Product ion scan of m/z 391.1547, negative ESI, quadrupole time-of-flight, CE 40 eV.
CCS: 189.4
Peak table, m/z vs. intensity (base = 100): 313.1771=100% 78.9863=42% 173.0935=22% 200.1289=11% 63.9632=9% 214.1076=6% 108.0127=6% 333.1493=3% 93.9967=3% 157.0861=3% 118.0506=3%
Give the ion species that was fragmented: [M-H]-. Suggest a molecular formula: C16H28N2O7S. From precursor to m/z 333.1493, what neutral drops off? C2H2O2. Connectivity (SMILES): C1CCCC(OCC(=O)N2CCOC(CN(CC(=O)O)S(C)(=O)=O)C2)C1.
